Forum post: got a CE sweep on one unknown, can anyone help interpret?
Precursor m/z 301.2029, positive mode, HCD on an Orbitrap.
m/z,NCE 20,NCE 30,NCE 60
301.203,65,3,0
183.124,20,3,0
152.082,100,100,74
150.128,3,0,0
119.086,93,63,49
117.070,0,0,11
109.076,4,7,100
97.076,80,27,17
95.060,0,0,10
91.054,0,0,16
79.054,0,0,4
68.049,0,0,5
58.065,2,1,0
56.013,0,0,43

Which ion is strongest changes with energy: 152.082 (C7H10N3O+) at the low end, 109.076 (C6H9N2+) at the high end.
{"adduct": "[M+H]+", "fragments": "183.124 C8H15N4O+; 152.082 C7H10N3O+; 119.086 C9H11+; 117.070 C9H9+; 109.076 C6H9N2+; 97.076 C5H9N2+; 95.060 C5H7N2+; 91.054 C7H7+", "formula": "C17H24N4O", "smiles": "Cc1ccc(C(C)N(C)C(=O)NCc2cc(C)nn2C)cc1"}
